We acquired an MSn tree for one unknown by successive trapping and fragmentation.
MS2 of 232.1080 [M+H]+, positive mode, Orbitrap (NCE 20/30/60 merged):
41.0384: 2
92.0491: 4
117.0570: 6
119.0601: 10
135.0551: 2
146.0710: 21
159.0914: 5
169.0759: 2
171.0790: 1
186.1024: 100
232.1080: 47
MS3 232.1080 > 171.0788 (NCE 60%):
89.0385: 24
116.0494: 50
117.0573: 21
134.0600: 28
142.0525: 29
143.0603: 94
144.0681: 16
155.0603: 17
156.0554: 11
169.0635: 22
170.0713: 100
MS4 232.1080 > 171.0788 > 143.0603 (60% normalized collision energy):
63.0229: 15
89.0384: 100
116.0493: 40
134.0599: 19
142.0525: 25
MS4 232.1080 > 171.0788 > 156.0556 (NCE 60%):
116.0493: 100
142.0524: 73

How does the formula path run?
C12H14N3O2+ -(C2H5O2)-> C10H9N3+ -(CH2N)-> C9H7N2+
C12H14N3O2+ -(C2H5O2)-> C10H9N3+ -(CH3)-> C9H6N3+
- What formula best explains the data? C12H13N3O2
- Any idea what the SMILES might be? Cc1cnc2c(c1)c(C1CC1)nn2CC(=O)O
